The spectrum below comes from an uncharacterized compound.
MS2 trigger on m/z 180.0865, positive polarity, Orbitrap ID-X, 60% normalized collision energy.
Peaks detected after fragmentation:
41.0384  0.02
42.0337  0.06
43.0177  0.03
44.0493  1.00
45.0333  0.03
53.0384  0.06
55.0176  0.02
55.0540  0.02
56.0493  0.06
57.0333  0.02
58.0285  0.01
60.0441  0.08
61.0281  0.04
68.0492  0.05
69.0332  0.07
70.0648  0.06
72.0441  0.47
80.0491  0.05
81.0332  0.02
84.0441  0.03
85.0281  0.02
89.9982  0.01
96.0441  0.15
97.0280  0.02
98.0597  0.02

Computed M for [M+H]+: 180.0865 - 1.0073 = 179.0792
The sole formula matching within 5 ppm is C6H13NO5, at -0.8 ppm with RDBE 1.
Assigned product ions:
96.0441 C5H6NO+, loss of CH8O4
72.0441 C3H6NO+, loss of C3H8O4
70.0648 C4H8N+, loss of C2H6O5
69.0332 C4H5O+, loss of C2H9NO4
60.0441 C2H6NO+, loss of C4H8O4
56.0493 C3H6N+, loss of C3H8O5
53.0384 C4H5+, loss of C2H9NO5
44.0493 C2H6N+, loss of C4H8O5
42.0337 C2H4N+, loss of C4H10O5
Identified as D-Galactosamine (C6H13NO5); SMILES: NC1C(O)OC(CO)C(O)C1O
Name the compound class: Organooxygen compounds / Carbohydrates and carbohydrate conjugates
